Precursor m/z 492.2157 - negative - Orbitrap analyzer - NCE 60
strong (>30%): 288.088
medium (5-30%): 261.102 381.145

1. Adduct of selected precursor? [M-H]-
2. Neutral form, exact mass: 493.2226
3. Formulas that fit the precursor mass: C28H27N7O2 (+0.7 ppm), C22H37F2N3O3S2 (-3.0 ppm), C18H34ClFN9O2P (-3.2 ppm), C24H32F5NO4 (-4.4 ppm), C21H32FN9S2 (+4.8 ppm); 111 CHNOPSFCl formulas within 5 ppm
4. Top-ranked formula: C28H27N7O2
5. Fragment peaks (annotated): 288.088 C16H10N5O-; 261.102 C17H13N2O-
6. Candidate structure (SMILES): CN(C)CC=CC(=O)Nc1cccc(C(=O)Nc2ccc(Nc3nccc(-c4cccnc4)n3)cc2)c1
7. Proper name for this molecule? JNK-IN-7
